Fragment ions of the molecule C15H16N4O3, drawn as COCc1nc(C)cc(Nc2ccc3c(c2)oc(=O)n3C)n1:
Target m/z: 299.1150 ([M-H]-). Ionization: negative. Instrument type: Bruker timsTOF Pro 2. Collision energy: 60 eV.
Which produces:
strong (>30%): 119.0251 [C6H3N2O-] 198.0673 224.0707 228.0776 252.0654 255.0888 [C13H11N4O2-]
medium (5-30%): 133.0410 [C7H5N2O-] 185.0595 197.0589 209.0473 [C11H5N4O-] 225.0780 [C12H9N4O-] 239.0575 [C12H7N4O2-]
